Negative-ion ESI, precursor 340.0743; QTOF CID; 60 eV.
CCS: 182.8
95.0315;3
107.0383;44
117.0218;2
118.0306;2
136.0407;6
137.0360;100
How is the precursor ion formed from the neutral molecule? [M-H]-
Composition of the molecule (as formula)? C17H12FN3O4
Report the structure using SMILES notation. c1(F)ccc(-c2nc(CC(=O)Nc3ccc([N+](=O)[O-])cc3)co2)cc1
